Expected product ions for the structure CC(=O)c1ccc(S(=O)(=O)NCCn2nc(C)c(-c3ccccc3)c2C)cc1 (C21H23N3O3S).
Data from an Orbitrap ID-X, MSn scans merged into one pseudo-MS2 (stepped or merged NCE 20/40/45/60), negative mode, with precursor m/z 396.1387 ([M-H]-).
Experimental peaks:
101.0398 3%,
116.0508 4%,
134.0611 5%,
141.0460 4%,
141.0711 3%,
169.0772 9%,
171.0922 100%,
396.1387 23%
